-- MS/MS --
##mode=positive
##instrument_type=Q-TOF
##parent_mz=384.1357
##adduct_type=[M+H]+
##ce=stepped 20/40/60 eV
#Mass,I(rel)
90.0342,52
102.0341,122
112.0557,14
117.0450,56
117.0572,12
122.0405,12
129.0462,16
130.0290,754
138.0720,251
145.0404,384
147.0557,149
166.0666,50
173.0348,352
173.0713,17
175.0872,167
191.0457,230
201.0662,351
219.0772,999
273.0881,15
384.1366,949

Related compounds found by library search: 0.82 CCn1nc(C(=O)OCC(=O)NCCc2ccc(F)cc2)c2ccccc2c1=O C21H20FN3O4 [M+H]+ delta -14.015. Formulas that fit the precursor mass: C20H18FN3O4 (+0.8 ppm), C15H27ClNO6P (+5.1 ppm), C13H18ClF4N7 (+9.4 ppm); 120 CHNOPSFCl formulas within 10 ppm. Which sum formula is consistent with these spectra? C20H18FN3O4. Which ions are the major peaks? 201.0662 C11H9N2O2+; 173.0348 C9H5N2O2+; 147.0557 C8H7N2O+; 138.0720 C8H9FN+; 130.0290 C8H4NO+; 117.0450 C7H5N2+; 102.0341 C7H4N+; 90.0342 C6H4N+. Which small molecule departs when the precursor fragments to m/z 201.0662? C9H10FNO2. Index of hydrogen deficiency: 13. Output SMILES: CCn1nc(C(=O)OC(C)C(=O)Nc2ccccc2F)c2ccccc2c1=O. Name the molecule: 1-[(2-fluorophenyl)carbamoyl]ethyl 3-ethyl-4-oxo-3,4-dihydrophthalazine-1-carboxylate.
